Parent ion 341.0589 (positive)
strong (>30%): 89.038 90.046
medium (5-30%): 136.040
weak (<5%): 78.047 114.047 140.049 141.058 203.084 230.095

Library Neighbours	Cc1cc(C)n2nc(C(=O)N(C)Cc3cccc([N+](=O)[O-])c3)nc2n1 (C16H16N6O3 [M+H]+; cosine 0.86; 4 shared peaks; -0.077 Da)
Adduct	[M+H]+
Formula	C17H12N2O4S
Fragments	230.095 C17H12N+, 136.040 C7H6NO2+, 90.046 C7H6+, 89.038 C7H5+, 78.047 C6H6+
Smiles	O=[N+]([O-])c1cccc(CN2c3cccc4cccc(c34)S2(=O)=O)c1
Instrument	Bruker timsTOF Pro 2
Collision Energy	60 eV
Ccs	172.5
